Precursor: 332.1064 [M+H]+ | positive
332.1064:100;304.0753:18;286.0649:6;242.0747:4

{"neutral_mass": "331.0991", "formula": "C16H17N3O3S", "rdbe": "10", "smiles": "CCOC(=O)c1cnc(SC)nc1NCC(=O)c1ccccc1", "instrument": "Orbitrap ID-X", "collision_energy": "NCE 20"}
